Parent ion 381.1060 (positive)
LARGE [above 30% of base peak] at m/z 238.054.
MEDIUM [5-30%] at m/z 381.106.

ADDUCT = [M+H]+
NEUTRAL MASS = 380.0977
FORMULA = C16H20N4O3S2
PRECURSOR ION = C16H21N4O3S2+
FRAGMENTS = 238.054 C11H12NO3S+
SMILES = Cc1cc(N2CCCS2(=O)=O)ccc1C(=O)Nc1nnc(C(C)C)s1
INSTRUMENT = Bruker timsTOF Pro 2
COLLISION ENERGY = 20 eV
CCS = 197.9
